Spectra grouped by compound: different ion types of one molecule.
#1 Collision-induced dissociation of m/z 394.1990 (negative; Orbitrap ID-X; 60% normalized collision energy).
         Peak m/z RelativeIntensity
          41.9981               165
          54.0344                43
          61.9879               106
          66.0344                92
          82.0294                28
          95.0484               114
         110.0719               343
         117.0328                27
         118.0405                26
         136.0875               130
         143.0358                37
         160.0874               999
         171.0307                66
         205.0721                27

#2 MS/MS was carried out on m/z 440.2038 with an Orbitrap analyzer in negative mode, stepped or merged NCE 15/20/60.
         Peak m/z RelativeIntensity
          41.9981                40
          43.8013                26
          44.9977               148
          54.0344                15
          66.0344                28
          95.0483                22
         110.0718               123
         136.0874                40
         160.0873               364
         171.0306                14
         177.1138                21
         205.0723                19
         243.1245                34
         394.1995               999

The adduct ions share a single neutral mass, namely 395.2063 from 394.1990 as [M-H]-, 395.2056 from 440.2038 as [M+HCOO]-.
Provide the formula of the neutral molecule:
C20H25N7O2
Interpreted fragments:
from the [M+HCOO]- precursor, 394.1995 C20H24N7O2-; 160.0873 C9H10N3-; 136.0874 C7H10N3-; 110.0718 C5H8N3-; 41.9981 CNO-
Inferred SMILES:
c1(C)cc(N2CCCC(NC(=O)c3cnc4c(cnn4C(C)C)c3)C2=O)n(C)n1
